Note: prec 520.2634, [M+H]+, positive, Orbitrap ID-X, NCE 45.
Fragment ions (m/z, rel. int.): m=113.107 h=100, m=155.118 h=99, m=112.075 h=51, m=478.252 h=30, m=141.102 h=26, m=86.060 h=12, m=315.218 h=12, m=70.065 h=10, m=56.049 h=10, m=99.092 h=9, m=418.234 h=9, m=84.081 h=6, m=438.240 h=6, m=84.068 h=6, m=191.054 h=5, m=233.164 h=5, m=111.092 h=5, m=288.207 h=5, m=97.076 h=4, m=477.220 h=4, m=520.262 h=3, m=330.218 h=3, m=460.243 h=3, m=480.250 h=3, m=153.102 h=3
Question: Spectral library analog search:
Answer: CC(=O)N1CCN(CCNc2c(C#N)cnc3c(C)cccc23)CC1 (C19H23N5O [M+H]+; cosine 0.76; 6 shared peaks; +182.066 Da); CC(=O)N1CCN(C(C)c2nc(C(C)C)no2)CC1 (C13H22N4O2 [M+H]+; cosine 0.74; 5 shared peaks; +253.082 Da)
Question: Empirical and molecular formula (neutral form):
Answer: C25H32F3N7O2
Question: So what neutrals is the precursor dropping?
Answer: C2H2O (ketene) to 478.252
Question: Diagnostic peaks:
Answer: 84.081 = tetrahydropyridinium (piperidine type)
Question: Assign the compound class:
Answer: Piperidines / Phenylpiperidines
Question: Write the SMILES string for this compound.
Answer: CC(=O)N1CCN(CCOc2ccc(C3CCN(C4=Nn5c(nnc5C(F)(F)F)CC4)CC3)cc2)CC1
